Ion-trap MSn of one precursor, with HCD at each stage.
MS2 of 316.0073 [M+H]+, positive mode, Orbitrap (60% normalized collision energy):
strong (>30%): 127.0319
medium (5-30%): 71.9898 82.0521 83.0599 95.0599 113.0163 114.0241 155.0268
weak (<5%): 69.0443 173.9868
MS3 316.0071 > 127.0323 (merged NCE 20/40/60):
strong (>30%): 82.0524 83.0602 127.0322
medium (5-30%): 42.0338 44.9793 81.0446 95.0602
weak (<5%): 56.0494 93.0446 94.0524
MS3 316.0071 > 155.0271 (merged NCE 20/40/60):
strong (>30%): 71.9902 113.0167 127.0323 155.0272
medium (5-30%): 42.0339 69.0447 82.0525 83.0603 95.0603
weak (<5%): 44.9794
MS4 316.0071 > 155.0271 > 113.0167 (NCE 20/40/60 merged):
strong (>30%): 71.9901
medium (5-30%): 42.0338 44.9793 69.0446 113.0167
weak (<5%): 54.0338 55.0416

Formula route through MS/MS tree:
C12H12Cl2N3OS+ -(C7H5Cl2NO)-> C5H7N2S+
C12H12Cl2N3OS+ -(C6H5Cl2N)-> C6H7N2OS+ -(C2H2O)-> C4H5N2S+
Formula	C12H11Cl2N3OS
Name	N-(3,5-dichlorophenyl)-2-(1-methylimidazol-2-ylthio)acetamide
Smiles	Cn1ccnc1SCC(=O)Nc1cc(Cl)cc(Cl)c1
